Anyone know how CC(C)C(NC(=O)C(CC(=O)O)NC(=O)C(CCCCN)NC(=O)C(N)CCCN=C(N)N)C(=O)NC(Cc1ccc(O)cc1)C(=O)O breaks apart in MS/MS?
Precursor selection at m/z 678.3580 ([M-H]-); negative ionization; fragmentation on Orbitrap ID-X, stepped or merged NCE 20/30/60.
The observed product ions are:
359.1231:100 119.0497:48[C8H7O-] 300.2139:24[C12H26N7O2-] 180.0658:23[C9H10NO3-] 258.1923:20[C11H24N5O2-] 152.0709:16 240.1818:15[C11H22N5O-] 377.1336:14
